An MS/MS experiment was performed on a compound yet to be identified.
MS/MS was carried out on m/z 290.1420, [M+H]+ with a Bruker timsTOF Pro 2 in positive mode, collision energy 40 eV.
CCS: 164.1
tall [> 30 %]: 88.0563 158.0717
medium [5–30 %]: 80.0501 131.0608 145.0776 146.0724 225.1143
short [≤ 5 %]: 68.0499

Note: [M+H]+ assumed; M = 290.1420 - 1.0073 = 289.1347 Da.
Candidates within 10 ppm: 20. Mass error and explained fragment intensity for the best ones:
C11H17F2N5O2 -1.1 ppm, 68%
C12H21FN3O2P -2.8 ppm, 68%
C14H16FN5O +2.9 ppm, 100%
C13H21ClFN3O -3.4 ppm, 68%
C11H20FN5OS -8.8 ppm, 68%
Fragment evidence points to C14H16FN5O; deviation +2.9 ppm, 9 rings plus double bonds.
Assign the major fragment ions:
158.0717 C9H8N3+, loss of C5H9FN2O
145.0776 C6H10FN2O+, loss of C8H7N3
88.0563 C4H7FN+, loss of C10H10N4O
68.0499 C4H6N+, loss of C10H11FN4O
Observed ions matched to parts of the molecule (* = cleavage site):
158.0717 *Cc1ncnn1-c1ccccc1
145.0776 *CN1CC(F)CC1C(N)=O
88.0563 *C1CC(F)CN1*
Identity: (2S,4R)-4-fluoro-1-[(1-phenyl-1H-1,2,4-triazol-5-yl)methyl]pyrrolidine-2-carboxamide, C14H16FN5O, structure NC(=O)C1CC(F)CN1Cc1ncnn1-c1ccccc1.
